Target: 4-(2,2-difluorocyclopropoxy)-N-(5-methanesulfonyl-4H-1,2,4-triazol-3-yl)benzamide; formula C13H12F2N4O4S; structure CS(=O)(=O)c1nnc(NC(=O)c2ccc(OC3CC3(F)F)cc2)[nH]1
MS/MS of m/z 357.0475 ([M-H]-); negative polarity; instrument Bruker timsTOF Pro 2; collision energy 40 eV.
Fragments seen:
307.051 / 100 = C12H11N4O4S- | 186.993 / 30 = C4H3N4O3S- | 187.052 / 27 | 160.009 / 26 | 227.057 / 20 = C11H7N4O2- | 280.028 / 6 | 264.033 / 5 | 237.049 / 4 | 229.074 / 3 = C11H9N4O2- | 171.969 / 2
CCS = 185.0
